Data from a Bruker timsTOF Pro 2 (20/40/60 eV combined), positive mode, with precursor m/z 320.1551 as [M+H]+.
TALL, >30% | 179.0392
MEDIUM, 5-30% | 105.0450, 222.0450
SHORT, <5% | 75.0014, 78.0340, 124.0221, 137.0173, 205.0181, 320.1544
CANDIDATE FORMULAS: C15H21N5OS (+3.6 ppm), C14H23ClFN3O2 (+4.8 ppm), C9H24Cl2FN7 (+7.5 ppm), C14H25NO5S (+7.8 ppm), C14H20F3N3O2 (-9.2 ppm); 31 CHNOPSFCl formulas within 10 ppm
FORMULA: C15H21N5OS
FRAGMENTS: 222.0450 C8H8N5OS+; 179.0392 C7H7N4S+; 78.0340 C5H4N+
GROUPS: urea, pyridine
SMILES: CCC(CC)(CC)NC(=O)Nc1nnc(-c2ccccn2)s1
